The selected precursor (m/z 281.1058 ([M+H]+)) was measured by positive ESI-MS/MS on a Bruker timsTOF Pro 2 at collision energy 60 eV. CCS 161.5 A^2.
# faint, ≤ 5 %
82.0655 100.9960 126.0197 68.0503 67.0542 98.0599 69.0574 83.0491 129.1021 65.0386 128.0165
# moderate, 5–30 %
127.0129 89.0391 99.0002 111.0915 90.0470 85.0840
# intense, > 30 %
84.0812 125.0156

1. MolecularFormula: C14H17ClN2O2
2. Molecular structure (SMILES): CC1CCNC(=O)C1NC(=O)Cc1cccc(Cl)c1
3. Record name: 2-(3-chlorophenyl)-N-(4-methyl-2-oxopiperidin-3-yl)acetamide
